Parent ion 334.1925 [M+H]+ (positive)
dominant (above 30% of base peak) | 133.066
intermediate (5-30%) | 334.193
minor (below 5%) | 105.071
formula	C21H23N3O
fragments	133.066 C9H9O+, 105.071 C8H9+
smiles	Cc1ccc(C)c(C(=O)N2CCN(Cc3ccc(C#N)cc3)CC2)c1
instrument	Bruker timsTOF Pro 2
collision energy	20 eV
ccs	193.1
